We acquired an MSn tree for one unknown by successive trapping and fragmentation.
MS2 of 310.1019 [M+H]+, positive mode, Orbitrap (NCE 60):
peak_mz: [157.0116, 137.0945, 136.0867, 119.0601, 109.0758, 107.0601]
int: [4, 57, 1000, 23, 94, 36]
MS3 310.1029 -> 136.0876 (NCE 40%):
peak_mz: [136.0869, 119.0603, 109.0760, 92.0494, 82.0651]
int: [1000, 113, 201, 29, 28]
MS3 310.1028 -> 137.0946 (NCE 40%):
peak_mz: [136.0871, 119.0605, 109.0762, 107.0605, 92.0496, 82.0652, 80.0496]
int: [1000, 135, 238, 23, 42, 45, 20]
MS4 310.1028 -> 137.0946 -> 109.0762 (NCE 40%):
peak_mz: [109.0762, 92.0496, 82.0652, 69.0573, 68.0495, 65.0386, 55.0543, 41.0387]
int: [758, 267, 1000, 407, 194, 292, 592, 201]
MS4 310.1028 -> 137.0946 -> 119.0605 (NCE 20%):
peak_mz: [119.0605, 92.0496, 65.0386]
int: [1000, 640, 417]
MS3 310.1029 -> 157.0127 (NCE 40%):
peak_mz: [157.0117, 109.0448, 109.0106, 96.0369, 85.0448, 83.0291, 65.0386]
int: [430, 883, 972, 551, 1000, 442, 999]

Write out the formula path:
C14H17FN3O2S+ -(C7H6FO2S)-> C7H11N3+ -(CH2N)-> C6H9N2+
C14H17FN3O2S+ -(C7H6FO2S)-> C7H11N3+ -(H4N)-> C7H7N2+
C14H17FN3O2S+ -(C7H11N3O)-> C7H6FOS+
{"formula": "C14H16FN3O2S", "smiles": "Cc1ccc(S(=O)(=O)Nc2c3c(nn2C)CCC3)c(F)c1"}
